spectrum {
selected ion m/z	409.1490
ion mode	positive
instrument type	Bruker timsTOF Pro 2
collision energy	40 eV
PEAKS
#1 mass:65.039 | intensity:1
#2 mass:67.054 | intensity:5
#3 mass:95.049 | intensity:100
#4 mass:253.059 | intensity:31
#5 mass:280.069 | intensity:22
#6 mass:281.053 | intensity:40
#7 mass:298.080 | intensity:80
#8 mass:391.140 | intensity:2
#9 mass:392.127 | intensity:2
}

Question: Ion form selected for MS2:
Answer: [M+H]+
Question: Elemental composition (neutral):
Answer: C19H19F3N4O3
Question: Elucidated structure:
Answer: Cc1cc(=O)c(C(=O)NC2CCCC2C(N)=O)nn1-c1ccccc1C(F)(F)F
